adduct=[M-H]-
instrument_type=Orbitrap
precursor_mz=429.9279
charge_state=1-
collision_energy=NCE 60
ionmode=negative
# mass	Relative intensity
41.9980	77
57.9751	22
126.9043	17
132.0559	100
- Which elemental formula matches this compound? C14H11ClIN3OS
- Substructure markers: 41.9980 = cyanate
- Candidate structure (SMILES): c1c(C)ccnc1NC(=S)NC(=O)c1cc(I)ccc1Cl
